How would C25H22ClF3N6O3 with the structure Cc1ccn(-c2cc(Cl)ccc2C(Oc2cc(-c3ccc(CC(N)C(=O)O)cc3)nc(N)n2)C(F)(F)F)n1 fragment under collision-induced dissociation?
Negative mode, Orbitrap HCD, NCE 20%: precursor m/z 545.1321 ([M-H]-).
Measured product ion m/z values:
dominant | 72.009 [C2H2NO2-] 199.074 528.104 [C25H18ClF3N5O3-] 545.130 [C25H21ClF3N6O3-]
intermediate | 81.046 [C4H5N2-] 211.074 212.082 227.093 [C12H11N4O-] 228.101 332.058 444.101 472.113
minor | 249.023
